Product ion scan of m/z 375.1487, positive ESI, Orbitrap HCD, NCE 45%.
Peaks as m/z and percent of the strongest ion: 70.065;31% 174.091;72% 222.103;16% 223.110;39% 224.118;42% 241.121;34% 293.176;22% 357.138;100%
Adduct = [M+H]+
Formula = C18H22N4O3S
Diagnostic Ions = 70.065 = pyrrolinium (proline/pyrrolidine immonium)
Rdbe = 10
Smiles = Cc1c(NC(=O)c2ccc(S(=O)(=O)N3CCCC3)cc2)n[nH]c1C1CC1
